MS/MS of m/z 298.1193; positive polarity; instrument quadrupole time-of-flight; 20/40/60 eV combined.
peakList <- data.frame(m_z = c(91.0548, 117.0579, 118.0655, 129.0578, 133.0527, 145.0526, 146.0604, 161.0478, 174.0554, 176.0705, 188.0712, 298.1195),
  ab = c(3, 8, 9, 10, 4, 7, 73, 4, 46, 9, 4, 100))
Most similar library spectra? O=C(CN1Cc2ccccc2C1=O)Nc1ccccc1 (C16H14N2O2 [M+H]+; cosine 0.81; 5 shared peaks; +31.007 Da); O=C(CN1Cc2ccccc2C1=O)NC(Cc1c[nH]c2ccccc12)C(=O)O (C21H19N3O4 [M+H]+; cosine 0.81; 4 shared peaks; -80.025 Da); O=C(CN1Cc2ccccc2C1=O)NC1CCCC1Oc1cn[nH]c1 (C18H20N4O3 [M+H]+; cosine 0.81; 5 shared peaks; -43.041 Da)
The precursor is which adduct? [M+H]+
Neutral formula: C16H15N3O3
Total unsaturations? 11
Structure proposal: COc1cc2ccncc2cc1OCc1noc(C2CC2)n1
